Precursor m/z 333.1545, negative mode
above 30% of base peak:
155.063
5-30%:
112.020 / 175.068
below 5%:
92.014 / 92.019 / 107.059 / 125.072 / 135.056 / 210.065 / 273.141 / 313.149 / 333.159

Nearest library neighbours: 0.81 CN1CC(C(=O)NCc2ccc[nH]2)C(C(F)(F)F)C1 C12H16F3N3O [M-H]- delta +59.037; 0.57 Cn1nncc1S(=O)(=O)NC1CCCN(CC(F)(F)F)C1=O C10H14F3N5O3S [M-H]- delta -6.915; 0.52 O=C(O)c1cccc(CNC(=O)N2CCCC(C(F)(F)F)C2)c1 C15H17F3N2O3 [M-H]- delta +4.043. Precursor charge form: [M-H]-. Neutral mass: 334.1617. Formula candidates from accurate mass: C14H21F3N4O2 (+0.3 ppm), C16H27FO4S (+1.1 ppm), C13H25F3O6 (+4.3 ppm), C11H22N6O6 (+5.1 ppm), C13H27N4O2PS (+7.6 ppm); 36 CHNOPSFCl formulas within 10 ppm. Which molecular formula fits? C14H21F3N4O2. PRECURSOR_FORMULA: C14H20F3N4O2-. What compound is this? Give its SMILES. CC(C)c1noc(CCNC(=O)C2CN(C)CC2C(F)(F)F)n1. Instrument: Bruker timsTOF Pro 2. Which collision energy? 20 eV. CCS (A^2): 191.4.
